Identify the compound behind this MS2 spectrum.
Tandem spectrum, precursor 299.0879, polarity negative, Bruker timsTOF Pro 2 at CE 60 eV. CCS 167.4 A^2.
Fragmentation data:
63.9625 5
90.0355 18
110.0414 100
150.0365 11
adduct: [M-H]-
formula: C13H17FN2O3S
groups: amide, tertiary amine, benzene ring, aryl fluoride
smiles: CN(CC(=O)Nc1cccc(F)c1)C1CCS(=O)(=O)C1
